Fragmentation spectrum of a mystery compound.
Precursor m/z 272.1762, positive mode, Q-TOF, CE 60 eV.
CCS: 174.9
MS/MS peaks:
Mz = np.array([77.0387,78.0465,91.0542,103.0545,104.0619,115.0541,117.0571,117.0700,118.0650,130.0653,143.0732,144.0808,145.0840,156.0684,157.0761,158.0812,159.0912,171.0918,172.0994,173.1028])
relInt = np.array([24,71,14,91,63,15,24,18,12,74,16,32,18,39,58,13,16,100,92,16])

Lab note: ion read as [M+H]+, so M = 272.1762 - 1.0073 = 271.1689 Da.
Q: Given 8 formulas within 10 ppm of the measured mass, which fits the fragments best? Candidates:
C16H21N3O +1.7 ppm, 94%
C13H22FN3O2 -2.5 ppm, 24%
C14H26NO2P -4.4 ppm, 21%
C11H21F4N3 +6.5 ppm, 17%
C9H18FN9 +7.4 ppm, 83%
In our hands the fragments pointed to C16H21N3O: +1.7 ppm, RDBE 8.
Assigned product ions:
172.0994 C11H12N2+, loss of C5H10NO
171.0918 C11H11N2+, loss of C5H11NO
130.0653 C9H8N+, loss of C7H14N2O
103.0545 C8H7+, loss of C8H15N3O
78.0465 C6H6+, loss of C10H16N3O
Substructure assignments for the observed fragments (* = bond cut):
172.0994 *Cc1ccc(-n2ccnc2)cc1C
171.0918 *Cc1ccc(-n2ccnc2)cc1C
103.0545 *Cc1ccc(*)cc1C
Everything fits Cc1cc(-n2ccnc2)ccc1CN1CCOC(C)C1, a C16H21N3O molecule.
Some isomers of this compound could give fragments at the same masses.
